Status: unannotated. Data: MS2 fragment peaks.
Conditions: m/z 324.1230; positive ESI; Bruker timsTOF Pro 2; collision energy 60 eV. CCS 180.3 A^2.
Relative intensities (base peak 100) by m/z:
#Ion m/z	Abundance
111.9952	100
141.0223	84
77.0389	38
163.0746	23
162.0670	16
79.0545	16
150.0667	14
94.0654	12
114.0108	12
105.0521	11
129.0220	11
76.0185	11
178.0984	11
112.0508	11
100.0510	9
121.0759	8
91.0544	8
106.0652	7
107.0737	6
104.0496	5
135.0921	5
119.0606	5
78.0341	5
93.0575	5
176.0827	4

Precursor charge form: [M+H]+
If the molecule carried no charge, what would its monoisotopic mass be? 323.1149
What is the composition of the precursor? C14H19ClN5O2+
Label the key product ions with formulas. 162.0670 C8H8N3O+, 150.0667 C7H8N3O+, 141.0223 C6H6ClN2+, 114.0108 C5H5ClN+, 111.9952 C5H3ClN+, 94.0654 C6H8N+, 79.0545 C6H7+, 77.0389 C6H5+
Annotate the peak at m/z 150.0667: C7H8N3O+
Which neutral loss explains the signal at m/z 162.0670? C6H11ClN2O
Suggest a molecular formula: C14H18ClN5O2
RDB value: 8
Detected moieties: alcohol, aniline nitrogen, pyridine, aryl chloride
Assigned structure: Cn1c(C2CC(O)C(CNc3ccc(Cl)cn3)C2)n[nH]c1=O
